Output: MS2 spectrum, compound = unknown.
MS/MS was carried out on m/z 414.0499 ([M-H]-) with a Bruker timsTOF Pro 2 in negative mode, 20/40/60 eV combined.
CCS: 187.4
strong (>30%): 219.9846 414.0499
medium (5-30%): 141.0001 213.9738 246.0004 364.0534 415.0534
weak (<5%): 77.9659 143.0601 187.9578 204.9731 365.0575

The [M-H]- assignment implies a neutral mass of 414.0499 + 1.0073 = 415.0572 Da.
Searched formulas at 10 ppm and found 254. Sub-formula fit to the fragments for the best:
C12H13F4N5O5S -0.4 ppm, 94%
C11H16Cl2FN7O5 -0.5 ppm, 94%
C17H16ClF2N3O3S +0.7 ppm, 94%
C10H16ClF2N9OS2 -1.0 ppm, 94%
C12H14ClN9O4S -1.5 ppm, 94%
While C17H16ClF2N3O3S and C12H13F4N5O5S explain an equal share of the peaks, the assignment goes to C17H16ClF2N3O3S (+0.7 ppm, RDBE 10).
Can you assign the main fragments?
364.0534 C16H15ClN3O3S-, loss of CF2
219.9846 C7H7ClNO3S-, loss of C10H8F2N2
213.9738 C8H5ClNO2S-, loss of C9H10F2N2O
204.9731 C7H6ClO3S-, loss of C10H9F2N3
187.9578 C6H3ClNO2S-, loss of C11H12F2N2O
Fragment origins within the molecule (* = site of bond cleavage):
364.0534 *n1c(C(C)NS(=O)(=O)c2ccc(Cl)cc2OC)nc2ccccc21
219.9846 *NS(=O)(=O)c1ccc(Cl)cc1OC
213.9738 *c1cc(Cl)ccc1S(=O)(=O)NC(*)C
204.9731 *S(=O)(=O)c1ccc(Cl)cc1OC
On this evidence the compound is 4-chloro-N-{1-[1-(difluoromethyl)-1H-1,3-benzodiazol-2-yl]ethyl}-2-methoxybenzene-1-sulfonamide (C17H16ClF2N3O3S), SMILES COc1cc(Cl)ccc1S(=O)(=O)NC(C)c1nc2ccccc2n1C(F)F.
